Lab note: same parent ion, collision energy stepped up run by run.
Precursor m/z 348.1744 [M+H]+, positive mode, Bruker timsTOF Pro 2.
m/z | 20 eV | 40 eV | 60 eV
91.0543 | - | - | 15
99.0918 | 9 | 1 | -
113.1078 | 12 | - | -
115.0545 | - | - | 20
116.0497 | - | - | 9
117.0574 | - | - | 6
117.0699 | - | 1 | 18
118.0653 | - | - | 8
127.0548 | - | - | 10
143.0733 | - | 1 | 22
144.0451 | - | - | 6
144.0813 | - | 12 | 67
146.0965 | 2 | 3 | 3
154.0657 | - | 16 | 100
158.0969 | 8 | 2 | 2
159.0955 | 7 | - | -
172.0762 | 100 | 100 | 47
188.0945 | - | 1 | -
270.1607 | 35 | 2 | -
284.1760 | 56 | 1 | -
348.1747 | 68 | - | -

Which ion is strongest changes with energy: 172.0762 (C11H10NO+) at the low end, 154.0657 (C11H8N+) at the high end.
fragments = 284.1760 C17H22N3O+, 270.1607 C16H20N3O+, 172.0762 C11H10NO+, 154.0657 C11H8N+, 144.0813 C10H10N+, 143.0733 C10H9N+, 115.0545 C9H7+, 113.1078 C6H13N2+
formula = C18H25N3O2S
name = 1-ethyl-2-[4-(2-methanesulfinylethyl)piperazine-1-carbonyl]-1H-indole
smiles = CCn1c(C(=O)N2CCN(CCS(C)=O)CC2)cc2ccccc21
